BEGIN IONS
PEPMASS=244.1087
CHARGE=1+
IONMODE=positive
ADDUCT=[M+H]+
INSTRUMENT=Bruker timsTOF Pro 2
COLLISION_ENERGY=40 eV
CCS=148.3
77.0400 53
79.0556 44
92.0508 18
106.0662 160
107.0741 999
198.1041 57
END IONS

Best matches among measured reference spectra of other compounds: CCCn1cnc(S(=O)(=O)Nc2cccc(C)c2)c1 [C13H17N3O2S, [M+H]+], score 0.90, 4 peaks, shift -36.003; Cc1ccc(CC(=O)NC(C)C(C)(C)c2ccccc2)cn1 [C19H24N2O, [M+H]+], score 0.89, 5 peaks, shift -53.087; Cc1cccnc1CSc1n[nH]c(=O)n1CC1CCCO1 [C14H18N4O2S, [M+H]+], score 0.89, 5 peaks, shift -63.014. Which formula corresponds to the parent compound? C13H13N3O2. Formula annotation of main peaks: 198.1041 C12H12N3+; 107.0741 C7H9N+; 106.0662 C7H8N+; 77.0400 C6H5+. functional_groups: carboxylic acid, pyridine. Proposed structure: Cc1cccc(CNc2cccc(C(=O)O)n2)n1.
